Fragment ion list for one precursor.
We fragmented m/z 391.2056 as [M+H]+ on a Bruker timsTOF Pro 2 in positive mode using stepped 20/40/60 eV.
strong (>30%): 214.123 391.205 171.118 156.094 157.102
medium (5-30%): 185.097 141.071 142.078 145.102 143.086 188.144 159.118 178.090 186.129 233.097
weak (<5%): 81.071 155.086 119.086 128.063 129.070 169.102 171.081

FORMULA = C21H30N2O3S
SMILES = Cc1cc(C)cc(C2=CCN(C(=O)NC3CCC(S(C)(=O)=O)CC3)CC2)c1
